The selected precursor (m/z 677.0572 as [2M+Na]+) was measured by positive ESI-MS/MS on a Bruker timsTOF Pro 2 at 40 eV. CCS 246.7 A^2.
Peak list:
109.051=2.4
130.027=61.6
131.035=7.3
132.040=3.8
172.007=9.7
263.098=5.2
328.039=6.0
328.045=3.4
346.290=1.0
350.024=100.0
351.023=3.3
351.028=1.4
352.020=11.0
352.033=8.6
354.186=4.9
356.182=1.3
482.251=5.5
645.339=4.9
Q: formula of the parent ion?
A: C28H28Cl2N2NaO8S2+
Q: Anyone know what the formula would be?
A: C14H14ClNO4S
Q: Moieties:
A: phenol; methoxy; aniline nitrogen; sulfonamide; benzene ring; aryl chloride
Q: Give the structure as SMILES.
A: COc1cc(C)c(Cl)cc1S(=O)(=O)Nc1ccccc1O
